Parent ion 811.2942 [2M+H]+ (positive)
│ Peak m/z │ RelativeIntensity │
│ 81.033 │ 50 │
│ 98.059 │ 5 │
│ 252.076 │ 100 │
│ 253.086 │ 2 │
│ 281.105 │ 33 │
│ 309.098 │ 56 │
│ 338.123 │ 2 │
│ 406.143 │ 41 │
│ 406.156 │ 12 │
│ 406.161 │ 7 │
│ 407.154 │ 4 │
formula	C21H19N5O4
fragments	309.098 C16H13N4O3+; 281.105 C15H13N4O2+; 252.076 C14H10N3O2+; 98.059 C5H8NO+; 81.033 C5H5O+
smiles	Cn1c(=O)[nH]c2ncc(-c3cccc(C(=O)NCC(=O)NCc4ccco4)c3)cc21
instrument	Bruker timsTOF Pro 2
collision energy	60 eV
ccs	283.9
